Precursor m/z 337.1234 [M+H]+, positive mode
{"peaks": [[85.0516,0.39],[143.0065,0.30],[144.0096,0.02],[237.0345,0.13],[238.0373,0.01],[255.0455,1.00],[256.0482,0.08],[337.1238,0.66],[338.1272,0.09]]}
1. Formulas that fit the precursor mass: C11H15F3N6O3 (+1.0 ppm), C16H18ClFN4O (+2.4 ppm), C13H16N6O5 (-6.2 ppm), C12H22FN4O2PS (-7.1 ppm); 75 CHNOPSFCl formulas within 10 ppm
2. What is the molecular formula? C16H18ClFN4O
3. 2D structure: O=C(Cc1c(F)cccc1Cl)Nc1ncn(C2CCCCC2)n1
4. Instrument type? Bruker timsTOF Pro 2
5. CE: 20/40/60 eV combined
6. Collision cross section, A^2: 180.5
